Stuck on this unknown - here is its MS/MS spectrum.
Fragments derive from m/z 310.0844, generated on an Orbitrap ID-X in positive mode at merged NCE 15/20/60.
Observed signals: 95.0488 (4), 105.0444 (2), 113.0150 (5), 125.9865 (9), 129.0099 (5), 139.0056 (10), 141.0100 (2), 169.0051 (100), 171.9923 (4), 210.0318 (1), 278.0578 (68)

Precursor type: [M+H]+
From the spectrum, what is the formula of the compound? C15H16ClNO4
Structure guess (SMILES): COc1ccc(Cl)cc1C(=O)NCC(OC)c1ccco1
